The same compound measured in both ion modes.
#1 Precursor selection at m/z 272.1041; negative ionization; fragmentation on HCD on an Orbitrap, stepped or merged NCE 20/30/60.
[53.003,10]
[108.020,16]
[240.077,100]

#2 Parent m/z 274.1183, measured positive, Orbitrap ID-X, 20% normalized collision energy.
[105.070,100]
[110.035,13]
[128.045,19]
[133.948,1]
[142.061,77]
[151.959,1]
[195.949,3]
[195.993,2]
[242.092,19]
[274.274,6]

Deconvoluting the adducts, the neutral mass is 273.1114 from 272.1041 as [M-H]-, 273.1110 from 274.1183 as [M+H]+.
Formula	C14H15N3O3
Fragments	from the [M+H]+ precursor, 242.092 C13H12N3O2+; 142.061 C5H8N3O2+; 128.045 C4H6N3O2+; 110.035 C4H4N3O+; 105.070 C8H9+
Name	methyl 4-[(2S)-2-phenylpropanamido]-1H-pyrazole-3-carboxylate
Smiles	COC(=O)c1[nH]ncc1NC(=O)C(C)c1ccccc1
